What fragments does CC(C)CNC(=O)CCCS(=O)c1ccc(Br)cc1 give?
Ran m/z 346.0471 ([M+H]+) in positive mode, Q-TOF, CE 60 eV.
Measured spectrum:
86.061	100 (C4H8NO+)
142.123	41 (C8H16NO+)
147.027	6 (C9H7S+)
CCS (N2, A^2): 173.8
